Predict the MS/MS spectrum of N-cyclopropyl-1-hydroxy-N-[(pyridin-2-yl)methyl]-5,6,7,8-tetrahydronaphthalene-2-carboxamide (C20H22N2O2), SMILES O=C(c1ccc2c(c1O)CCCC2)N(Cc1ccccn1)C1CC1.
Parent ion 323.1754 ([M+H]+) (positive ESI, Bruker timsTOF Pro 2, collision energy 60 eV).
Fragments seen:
over 30%: m/z 91.055	92.050	93.058	175.076
5 to 30%: m/z 107.051	119.086	132.058
Collision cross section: 178.4
